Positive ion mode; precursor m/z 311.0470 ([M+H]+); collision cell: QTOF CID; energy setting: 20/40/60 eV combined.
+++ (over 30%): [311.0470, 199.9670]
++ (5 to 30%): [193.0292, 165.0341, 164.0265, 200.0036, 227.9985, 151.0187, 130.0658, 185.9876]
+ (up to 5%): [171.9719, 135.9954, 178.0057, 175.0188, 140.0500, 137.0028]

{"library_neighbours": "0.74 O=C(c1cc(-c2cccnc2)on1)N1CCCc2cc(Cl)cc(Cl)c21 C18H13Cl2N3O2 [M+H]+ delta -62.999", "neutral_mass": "310.0388", "formula": "C13H12Cl2N4O", "precursor_ion": "C13H13Cl2N4O+", "smiles": "Cn1nncc1C(=O)N1CCCc2cc(Cl)cc(Cl)c21", "name": "6,8-dichloro-1-(1-methyl-1H-1,2,3-triazole-5-carbonyl)-1,2,3,4-tetrahydroquinoline"}
